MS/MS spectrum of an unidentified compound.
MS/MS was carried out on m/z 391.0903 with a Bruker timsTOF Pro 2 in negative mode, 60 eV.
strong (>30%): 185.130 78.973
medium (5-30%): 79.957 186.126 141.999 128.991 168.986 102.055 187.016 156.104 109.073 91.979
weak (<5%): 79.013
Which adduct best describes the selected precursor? [M-H]-
Chemical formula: C16H22ClFN2O4S
Can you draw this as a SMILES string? CCN(CC(=O)O)C1CCN(S(=O)(=O)Cc2ccc(F)c(Cl)c2)CC1
Library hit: 2-({1-[(3-chloro-4-fluorophenyl)methanesulfonyl]piperidin-4-yl}(ethyl)amino)acetic acid
